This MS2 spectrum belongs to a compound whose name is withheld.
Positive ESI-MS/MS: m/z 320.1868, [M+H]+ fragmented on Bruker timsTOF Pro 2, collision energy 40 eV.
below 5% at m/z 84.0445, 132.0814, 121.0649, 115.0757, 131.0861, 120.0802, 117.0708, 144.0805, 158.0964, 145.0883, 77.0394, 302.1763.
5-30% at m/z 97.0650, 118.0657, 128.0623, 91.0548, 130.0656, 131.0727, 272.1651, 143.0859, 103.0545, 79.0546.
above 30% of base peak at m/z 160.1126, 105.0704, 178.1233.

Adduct [M+H]+ -> M = 320.1868 - 1.0073 = 319.1795 Da
Candidates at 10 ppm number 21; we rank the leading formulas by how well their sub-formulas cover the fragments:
C18H25NO4 +3.7 ppm, 99%
C16H22FN5O -4.1 ppm, 97%
C18H26ClN3 -6.3 ppm, 87%
C19H21N5 -0.5 ppm, 76%
Fragment-based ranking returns C18H25NO4; error = +3.7 ppm, RDBE = 7.
Main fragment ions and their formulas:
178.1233 C11H16NO+, loss of C7H10O3
160.1126 C11H14N+, loss of C7H12O4
128.0623 C10H8+, loss of C8H18NO4
118.0657 C8H8N+, loss of C10H18O4
105.0704 C8H9+, loss of C10H17NO4
97.0650 C6H9O+, loss of C12H17NO3
91.0548 C7H7+, loss of C11H19NO4; benzyl/tropylium
Bond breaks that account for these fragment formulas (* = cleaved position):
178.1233 *N1CC(C)OC(c2ccccc2)C1
105.0704 *CC(*)c1ccccc1
97.0650 *C(*)C1CCOCC1
91.0548 *C(*)c1ccccc1
Result: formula C18H25NO4, SMILES c1ccccc1C1CN(C(=O)C(O)C2CCOCC2)CC(C)O1
